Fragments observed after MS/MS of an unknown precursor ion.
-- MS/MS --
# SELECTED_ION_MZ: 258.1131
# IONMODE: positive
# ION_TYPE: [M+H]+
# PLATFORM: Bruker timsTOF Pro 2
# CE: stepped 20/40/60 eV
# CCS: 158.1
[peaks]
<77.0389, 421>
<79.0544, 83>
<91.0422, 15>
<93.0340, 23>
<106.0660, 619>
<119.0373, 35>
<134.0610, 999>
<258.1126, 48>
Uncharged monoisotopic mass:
257.1052
Looking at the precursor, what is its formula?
C15H16NO3+
Annotate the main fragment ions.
134.0610 C8H8NO+; 119.0373 C7H5NO+; 106.0660 C7H8N+; 79.0544 C6H7+; 77.0389 C6H5+
Write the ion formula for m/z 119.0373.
C7H5NO+
Proposed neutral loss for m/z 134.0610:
C7H8O2
Anything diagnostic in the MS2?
77.0389 = phenyl
Neutral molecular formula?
C15H15NO3
What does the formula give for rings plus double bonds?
9
Groups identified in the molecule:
methoxy, carbamate, benzene ring
SMILES:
COc1ccc(OC(=O)N(C)c2ccccc2)cc1
